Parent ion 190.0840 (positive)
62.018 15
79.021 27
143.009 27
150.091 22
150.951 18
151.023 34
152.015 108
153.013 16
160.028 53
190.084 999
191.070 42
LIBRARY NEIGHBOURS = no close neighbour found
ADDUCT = [M+Na]+
FORMULA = C9H13NO2
RDBE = 4
CLASS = Hydropyridines
GROUPS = ketone
SMILES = CC(=O)C1=C(C)NC(C)CC1=O
INSTRUMENT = Orbitrap ID-X
COLLISION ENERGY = NCE 20
